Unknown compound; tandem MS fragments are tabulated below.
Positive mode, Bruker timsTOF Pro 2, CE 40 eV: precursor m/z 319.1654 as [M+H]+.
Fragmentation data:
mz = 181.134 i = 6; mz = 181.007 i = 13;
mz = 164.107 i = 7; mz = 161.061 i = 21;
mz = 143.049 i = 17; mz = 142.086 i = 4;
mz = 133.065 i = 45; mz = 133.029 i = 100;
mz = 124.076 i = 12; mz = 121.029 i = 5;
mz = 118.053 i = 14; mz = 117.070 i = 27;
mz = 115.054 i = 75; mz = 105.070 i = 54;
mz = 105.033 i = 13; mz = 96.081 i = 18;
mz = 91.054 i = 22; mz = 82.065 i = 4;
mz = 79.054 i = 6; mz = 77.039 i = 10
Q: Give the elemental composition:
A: C17H22N2O4
Q: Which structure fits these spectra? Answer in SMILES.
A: NC(=O)CC1(O)CCCN(C(=O)c2ccccc2OC2CC2)C1
